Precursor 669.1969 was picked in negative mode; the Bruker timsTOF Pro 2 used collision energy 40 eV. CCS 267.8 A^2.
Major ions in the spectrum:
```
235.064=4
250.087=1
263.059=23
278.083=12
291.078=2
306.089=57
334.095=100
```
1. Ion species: [2M-H]-
2. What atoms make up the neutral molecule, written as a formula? C17H13N5O3
3. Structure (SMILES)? COc1ccc2occ(C(=O)Nc3cccc(-c4nnn[nH]4)c3)c2c1
